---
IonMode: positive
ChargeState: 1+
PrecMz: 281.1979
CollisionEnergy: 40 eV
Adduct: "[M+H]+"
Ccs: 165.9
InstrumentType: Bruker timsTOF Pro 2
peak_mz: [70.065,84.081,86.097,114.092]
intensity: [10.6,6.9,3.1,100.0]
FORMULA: C14H24N4O2
SMILES: CC(C)(C)C(=O)Nc1ccn(CCN2CCOCC2)n1
